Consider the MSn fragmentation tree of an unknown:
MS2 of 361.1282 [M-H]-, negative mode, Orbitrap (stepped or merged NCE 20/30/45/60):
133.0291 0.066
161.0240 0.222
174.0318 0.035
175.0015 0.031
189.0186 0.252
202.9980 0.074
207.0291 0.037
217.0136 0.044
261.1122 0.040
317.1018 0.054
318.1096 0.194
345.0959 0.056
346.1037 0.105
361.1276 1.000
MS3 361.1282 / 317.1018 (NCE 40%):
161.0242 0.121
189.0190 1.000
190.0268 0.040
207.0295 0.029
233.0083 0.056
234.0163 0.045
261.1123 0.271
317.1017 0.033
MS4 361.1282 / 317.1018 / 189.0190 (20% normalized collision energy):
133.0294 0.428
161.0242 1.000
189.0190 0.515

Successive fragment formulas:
C19H21O7-, minus C2H4O gives C17H17O6-, minus C7H12O2 gives C10H5O4-
{"formula": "C19H22O7", "smiles": "CCCCCCOC(=O)c1cc(=O)c(O)c2c(O)c(O)c(OC)cc2c1", "name": "CU-CPT22"}
